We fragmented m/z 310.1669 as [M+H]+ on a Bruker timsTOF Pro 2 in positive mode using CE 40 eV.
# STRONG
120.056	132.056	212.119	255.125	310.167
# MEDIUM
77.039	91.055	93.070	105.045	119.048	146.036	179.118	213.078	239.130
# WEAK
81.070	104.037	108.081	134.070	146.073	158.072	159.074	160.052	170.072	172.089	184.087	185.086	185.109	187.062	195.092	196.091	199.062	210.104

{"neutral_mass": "309.1590", "precursor_ion": "C17H20N5O+", "fragments": "255.125 C14H15N4O+; 132.056 C7H6N3+; 120.056 C6H6N3+", "formula": "C17H19N5O", "rdbe": "11", "groups": "nitrile, pyridine, pyrrolidine", "smiles": "CCc1nnc(C23CCCC2CN(c2ccncc2C#N)C3)o1", "name": "4-[(3aR,6aR)-3a-(5-ethyl-1,3,4-oxadiazol-2-yl)-octahydrocyclopenta[c]pyrrol-2-yl]pyridine-3-carbonitrile"}
